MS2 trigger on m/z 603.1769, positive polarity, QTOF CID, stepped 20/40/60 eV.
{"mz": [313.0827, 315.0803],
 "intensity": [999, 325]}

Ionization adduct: [2M+Na]+
Empirical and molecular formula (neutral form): C14H15ClN4O
